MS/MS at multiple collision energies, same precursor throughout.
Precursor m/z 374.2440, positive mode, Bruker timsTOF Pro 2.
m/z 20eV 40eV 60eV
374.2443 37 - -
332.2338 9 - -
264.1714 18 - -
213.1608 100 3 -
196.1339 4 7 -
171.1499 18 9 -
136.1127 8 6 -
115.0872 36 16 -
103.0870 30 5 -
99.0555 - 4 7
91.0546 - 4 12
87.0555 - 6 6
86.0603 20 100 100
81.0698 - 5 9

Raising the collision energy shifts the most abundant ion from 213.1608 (C11H21N2O2+) to 86.0603 (C4H8NO+).
{"adduct": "[M+H]+", "fragments": "264.1714 C14H22N3O2+, 213.1608 C11H21N2O2+, 171.1499 C9H19N2O+, 115.0872 C5H11N2O+, 91.0546 C7H7+, 86.0603 C4H8NO+", "formula": "C21H31N3O3", "smiles": "CC(=O)N1CCN(C(=O)NCCCc2ccccc2)CCC12CCOCC2"}
